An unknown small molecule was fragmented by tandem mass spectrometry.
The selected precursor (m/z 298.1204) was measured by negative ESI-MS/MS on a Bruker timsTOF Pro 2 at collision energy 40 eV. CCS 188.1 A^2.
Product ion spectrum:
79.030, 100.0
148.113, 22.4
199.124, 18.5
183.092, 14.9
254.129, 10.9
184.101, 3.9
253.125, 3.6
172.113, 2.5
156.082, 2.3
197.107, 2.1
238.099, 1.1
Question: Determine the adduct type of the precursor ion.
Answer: [M-H]-
Question: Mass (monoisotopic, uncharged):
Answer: 299.1270
Question: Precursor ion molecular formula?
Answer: C16H16N3O3-
Question: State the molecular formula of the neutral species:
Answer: C16H17N3O3
Question: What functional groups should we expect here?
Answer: carboxylic acid; amide; benzene ring
Question: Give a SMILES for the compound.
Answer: CC(C)(C)c1ccc(NC(=O)c2cnc(C(=O)O)cn2)cc1
